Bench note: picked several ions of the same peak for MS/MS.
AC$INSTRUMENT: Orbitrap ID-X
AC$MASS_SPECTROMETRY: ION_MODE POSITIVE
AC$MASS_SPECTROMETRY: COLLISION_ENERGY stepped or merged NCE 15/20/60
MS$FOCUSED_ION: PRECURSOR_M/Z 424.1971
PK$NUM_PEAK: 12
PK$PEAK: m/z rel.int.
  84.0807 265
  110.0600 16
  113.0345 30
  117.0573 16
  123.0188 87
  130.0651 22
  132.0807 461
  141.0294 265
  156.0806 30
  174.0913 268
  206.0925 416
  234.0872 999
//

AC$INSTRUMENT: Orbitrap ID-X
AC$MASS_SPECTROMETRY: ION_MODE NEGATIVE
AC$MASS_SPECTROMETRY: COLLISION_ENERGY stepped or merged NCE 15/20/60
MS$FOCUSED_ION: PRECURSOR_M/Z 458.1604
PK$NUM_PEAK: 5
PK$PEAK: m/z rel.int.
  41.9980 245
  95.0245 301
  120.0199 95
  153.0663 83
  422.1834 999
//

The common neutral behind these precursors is 423.1898 from 424.1971 as [M+H]+, 423.1910 from 458.1604 as [M+Cl]-.
Q: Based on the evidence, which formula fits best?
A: C22H25N5O4
Q: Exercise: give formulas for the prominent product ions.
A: from the [M+Cl]- precursor, 422.1834 C22H24N5O4-; 153.0663 C7H9N2O2-; 120.0199 C5H2N3O-; 95.0245 C4H3N2O-; 41.9980 CNO-
Q: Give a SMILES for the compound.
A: CC(=O)N1CCC(NC(=O)C2CCCCN2C(=O)c2ccc(=O)[nH]n2)c2ccccc21
